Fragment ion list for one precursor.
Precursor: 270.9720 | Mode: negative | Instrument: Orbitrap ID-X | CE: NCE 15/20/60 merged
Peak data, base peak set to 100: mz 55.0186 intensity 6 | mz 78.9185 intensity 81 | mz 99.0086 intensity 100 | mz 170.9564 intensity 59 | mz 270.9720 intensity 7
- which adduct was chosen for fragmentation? [M-H]-
- Neutral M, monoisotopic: 271.9797
- Write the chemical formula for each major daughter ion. 170.9564 C5H4BrN2-, 99.0086 C4H3O3-, 78.9185 Br-, 55.0186 C3H3O-
- Which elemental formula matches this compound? C9H9BrN2O3
- Hydrogen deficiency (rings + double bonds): 6
- Ontology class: Organic nitrogen compounds > Organonitrogen compounds > N-arylamides
- Name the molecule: Bikinin
- Candidate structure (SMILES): O=C(O)CCC(=O)Nc1ccc(Br)cn1
